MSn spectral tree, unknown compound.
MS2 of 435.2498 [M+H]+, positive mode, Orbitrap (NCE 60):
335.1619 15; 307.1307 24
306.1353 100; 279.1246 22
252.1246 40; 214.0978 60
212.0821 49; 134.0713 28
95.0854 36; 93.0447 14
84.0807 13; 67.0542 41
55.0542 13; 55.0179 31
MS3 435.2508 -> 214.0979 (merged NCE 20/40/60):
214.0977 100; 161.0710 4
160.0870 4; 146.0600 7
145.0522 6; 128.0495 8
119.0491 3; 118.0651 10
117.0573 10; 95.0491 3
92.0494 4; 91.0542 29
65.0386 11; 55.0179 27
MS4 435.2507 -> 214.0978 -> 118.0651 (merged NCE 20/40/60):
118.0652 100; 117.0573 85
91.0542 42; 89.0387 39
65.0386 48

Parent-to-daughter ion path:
C24H31N6O2+ -(C12H19N3O)-> C12H12N3O+ -(C4H4N2O)-> C8H8N+
Formula: C24H30N6O2
Smiles: C=CC(=O)Nc1cccc(Nc2cc(N3CCCCC3CCO)nc3c(CC)cnn23)c1
Name: CDK12-IN-E9
